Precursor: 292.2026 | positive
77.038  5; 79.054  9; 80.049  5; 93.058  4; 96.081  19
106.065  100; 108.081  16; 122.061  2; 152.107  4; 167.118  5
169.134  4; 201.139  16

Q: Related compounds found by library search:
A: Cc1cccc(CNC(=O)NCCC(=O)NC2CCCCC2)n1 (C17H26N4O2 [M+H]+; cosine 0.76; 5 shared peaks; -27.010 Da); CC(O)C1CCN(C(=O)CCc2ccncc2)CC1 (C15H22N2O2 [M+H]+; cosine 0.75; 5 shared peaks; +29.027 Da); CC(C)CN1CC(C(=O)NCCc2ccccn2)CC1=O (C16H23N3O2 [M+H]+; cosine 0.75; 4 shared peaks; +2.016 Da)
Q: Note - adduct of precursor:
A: [M+H]+
Q: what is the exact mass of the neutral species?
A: 291.1947
Q: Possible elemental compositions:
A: C16H25N3O2 (+2.2 ppm), C11H26ClN7 (+5.2 ppm), C9H22FN9O (+7.5 ppm), C13H29N3O2S (-9.4 ppm); 8 CHNOPSFCl formulas within 10 ppm
Q: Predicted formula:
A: C16H25N3O2
Q: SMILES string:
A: Cc1ncccc1CN1CCCC(O)(CC(=O)N(C)C)C1
Q: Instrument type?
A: Bruker timsTOF Pro 2
Q: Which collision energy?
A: 40 eV
Q: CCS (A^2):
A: 167.9
